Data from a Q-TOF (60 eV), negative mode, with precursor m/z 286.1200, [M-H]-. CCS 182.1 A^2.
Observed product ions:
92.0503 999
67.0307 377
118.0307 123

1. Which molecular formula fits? C15H17N3O3
2. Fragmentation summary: 118.0307 C7H4NO-; 92.0503 C6H6N-; 67.0307 C3H3N2-
3. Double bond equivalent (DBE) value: 9
4. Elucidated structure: CC(C)(C)n1cc(C(=O)Nc2ccc(C(=O)O)cc2)cn1
